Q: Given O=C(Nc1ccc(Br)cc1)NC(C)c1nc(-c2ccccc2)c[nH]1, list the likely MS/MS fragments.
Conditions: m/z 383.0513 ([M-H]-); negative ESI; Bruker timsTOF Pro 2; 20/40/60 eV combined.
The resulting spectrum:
strong (>30%): 186.1036 [C11H12N3-]
medium (5-30%): 143.0619 [C9H7N2-] 169.0774 [C11H9N2-]
weak (<5%): 116.0502
